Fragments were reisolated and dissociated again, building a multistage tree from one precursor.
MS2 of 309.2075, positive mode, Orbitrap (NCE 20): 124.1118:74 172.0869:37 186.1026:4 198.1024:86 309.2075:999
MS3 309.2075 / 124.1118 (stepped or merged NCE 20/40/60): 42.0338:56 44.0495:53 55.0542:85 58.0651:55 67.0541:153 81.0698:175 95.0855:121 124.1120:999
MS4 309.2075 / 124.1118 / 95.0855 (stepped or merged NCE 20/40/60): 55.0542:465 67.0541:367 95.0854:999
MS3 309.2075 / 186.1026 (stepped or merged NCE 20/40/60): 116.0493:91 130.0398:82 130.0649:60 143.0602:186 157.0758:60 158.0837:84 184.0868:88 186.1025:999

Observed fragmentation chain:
C19H25N4+, minus C11H11N3 gives C8H14N+, minus CH3N gives C7H11+
C19H25N4+, minus C8H13N gives C11H12N3+
1. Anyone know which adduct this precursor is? [M+H]+
2. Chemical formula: C19H24N4
3. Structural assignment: c1(N2CC(N3CC4CCCC4C3)C2)nnc(C)c2ccccc12
